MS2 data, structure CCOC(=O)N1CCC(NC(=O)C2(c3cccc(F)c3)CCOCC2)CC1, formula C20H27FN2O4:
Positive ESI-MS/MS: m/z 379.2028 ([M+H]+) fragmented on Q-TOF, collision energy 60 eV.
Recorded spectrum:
**dominant, above 30% of base peak** 109.045 / 149.076
**intermediate, 5-30%** 84.081 / 103.054 / 121.045 / 123.061 / 127.087 / 129.070 / 133.045 / 134.053 / 135.061 / 146.053 / 161.077
**minor, below 5%** 83.030 / 115.054
